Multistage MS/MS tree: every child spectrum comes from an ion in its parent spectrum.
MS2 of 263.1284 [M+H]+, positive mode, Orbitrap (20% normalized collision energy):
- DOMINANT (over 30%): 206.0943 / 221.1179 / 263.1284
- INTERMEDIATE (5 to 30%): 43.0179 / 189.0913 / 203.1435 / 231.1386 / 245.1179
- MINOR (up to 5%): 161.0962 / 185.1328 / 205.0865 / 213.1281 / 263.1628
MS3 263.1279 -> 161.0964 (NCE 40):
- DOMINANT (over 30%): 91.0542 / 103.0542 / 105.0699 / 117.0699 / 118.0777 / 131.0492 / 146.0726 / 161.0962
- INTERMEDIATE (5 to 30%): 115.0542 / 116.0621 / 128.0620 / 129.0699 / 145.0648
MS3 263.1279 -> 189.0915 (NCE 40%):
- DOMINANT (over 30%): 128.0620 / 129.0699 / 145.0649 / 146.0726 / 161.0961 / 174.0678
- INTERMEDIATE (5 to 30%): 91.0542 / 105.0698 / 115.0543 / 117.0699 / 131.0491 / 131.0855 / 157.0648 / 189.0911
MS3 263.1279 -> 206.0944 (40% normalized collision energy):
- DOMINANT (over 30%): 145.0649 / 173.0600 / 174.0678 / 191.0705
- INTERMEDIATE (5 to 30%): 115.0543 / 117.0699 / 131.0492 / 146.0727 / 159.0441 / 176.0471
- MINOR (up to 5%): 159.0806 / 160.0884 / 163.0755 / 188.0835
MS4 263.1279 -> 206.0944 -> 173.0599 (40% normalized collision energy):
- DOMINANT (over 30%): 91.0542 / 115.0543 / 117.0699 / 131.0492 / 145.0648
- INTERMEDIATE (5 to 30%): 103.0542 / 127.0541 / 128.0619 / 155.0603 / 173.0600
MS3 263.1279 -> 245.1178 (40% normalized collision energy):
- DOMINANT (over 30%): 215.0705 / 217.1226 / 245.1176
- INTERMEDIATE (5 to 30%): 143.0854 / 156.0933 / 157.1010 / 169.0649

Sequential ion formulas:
C15H19O4+ -(C4H6O3)-> C11H13O+
C15H19O4+ -(C3H6O2)-> C12H13O2+
C15H19O4+ -(C3H5O)-> C12H14O3+ -(CH5O)-> C11H9O2+
C15H19O4+ -(H2O)-> C15H17O3+
So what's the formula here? C15H18O4
Class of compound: Benzopyrans / 1-benzopyrans
Structural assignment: COc1cc(C(C)=O)c(OC)c2c1OC(C)(C)C=C2
